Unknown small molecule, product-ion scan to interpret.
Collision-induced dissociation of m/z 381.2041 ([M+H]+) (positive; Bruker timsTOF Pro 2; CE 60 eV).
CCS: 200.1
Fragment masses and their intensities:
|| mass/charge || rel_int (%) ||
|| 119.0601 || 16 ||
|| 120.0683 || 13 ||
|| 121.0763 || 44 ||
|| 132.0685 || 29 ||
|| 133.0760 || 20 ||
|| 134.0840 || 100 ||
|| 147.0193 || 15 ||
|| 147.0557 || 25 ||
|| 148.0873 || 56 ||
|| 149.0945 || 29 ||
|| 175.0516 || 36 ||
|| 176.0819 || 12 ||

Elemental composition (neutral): C20H24N6O2
Candidate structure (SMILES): c12ncc(C(=O)NCc3ccnc(N4CCN(C)CC4)c3)cc1c(CC)no2
Record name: 3-ethyl-N-{[2-(4-methylpiperazin-1-yl)pyridin-4-yl]methyl}-[1,2]oxazolo[5,4-b]pyridine-5-carboxamide
